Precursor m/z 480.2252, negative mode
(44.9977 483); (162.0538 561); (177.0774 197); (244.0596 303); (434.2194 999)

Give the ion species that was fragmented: [M+HCOO]-
Enter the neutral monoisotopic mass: 435.2270
What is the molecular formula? C24H29N5O3
Can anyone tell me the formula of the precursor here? C25H30N5O5-
What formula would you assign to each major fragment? 434.2194 C24H28N5O3-
NEUTRAL_LOSSES: CH2O2 (formic acid from the adduct) to 434.2194
Enter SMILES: Cn1c(=O)n(C)c2nc(NC(=O)CCC(=O)N3CCC(C)(c4ccccc4)CC3)ccc21
What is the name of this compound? N-{1,3-dimethyl-2-oxo-1H,2H,3H-imidazo[4,5-b]pyridin-5-yl}-4-(4-methyl-4-phenylpiperidin-1-yl)-4-oxobutanamide
MS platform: Orbitrap ID-X
CE: merged NCE 15/20/60
